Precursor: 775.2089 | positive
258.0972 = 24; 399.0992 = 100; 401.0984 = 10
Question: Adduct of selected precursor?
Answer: [2M+Na]+
Question: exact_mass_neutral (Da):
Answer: 376.1093
Question: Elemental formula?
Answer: C18H20N2O5S
Question: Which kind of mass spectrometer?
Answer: Bruker timsTOF Pro 2
Question: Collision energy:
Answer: 20/40/60 eV combined
Question: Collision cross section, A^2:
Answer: 262.6
